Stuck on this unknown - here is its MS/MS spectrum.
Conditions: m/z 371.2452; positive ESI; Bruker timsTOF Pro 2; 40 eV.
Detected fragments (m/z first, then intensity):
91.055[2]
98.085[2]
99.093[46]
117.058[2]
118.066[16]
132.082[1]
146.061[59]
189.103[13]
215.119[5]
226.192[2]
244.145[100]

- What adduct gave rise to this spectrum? [M+H]+
- Give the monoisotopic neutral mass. 370.2369
- Ion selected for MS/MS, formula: C21H31N4O2+
- Peak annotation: 244.145 C14H18N3O+, 189.103 C11H13N2O+, 146.061 C9H8NO+, 118.066 C8H8N+, 99.093 C5H11N2+
- How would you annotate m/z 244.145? C14H18N3O+
- Assign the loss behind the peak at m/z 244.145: C7H13NO
- Composition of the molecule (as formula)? C21H30N4O2
- Unsaturation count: 9
- Can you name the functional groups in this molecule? amide; tertiary amine; pyridine; piperidine; piperazine
- Assigned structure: CC1CCCCN1C(=O)CN1CCN(C(=O)C2CC2c2cccnc2)CC1
- Library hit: rac-1-(2-methylpiperidin-1-yl)-2-{4-[(1R,2R)-2-(pyridin-3-yl)cyclopropanecarbonyl]piperazin-1-yl}ethan-1-one
